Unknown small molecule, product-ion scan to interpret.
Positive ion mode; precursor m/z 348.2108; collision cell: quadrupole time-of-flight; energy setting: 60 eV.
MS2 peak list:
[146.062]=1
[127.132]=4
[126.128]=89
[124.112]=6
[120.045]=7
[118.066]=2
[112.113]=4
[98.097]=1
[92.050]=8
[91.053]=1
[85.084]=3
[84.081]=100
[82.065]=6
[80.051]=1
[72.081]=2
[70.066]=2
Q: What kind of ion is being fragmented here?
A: [M+H]+
Q: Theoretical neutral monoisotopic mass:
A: 347.2031
Q: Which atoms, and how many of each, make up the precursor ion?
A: C19H30N3OS+
Q: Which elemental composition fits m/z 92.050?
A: C6H6N+
Q: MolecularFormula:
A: C19H29N3OS
Q: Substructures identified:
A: amide, tertiary amine, aniline nitrogen, thioether, benzene ring, piperidine
Q: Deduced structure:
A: CC(C)N1CCC(Nc2cccc(C(=O)N3CCSCC3)c2)CC1
Q: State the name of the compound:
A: 1-(propan-2-yl)-N-[3-(thiomorpholine-4-carbonyl)phenyl]piperidin-4-amine
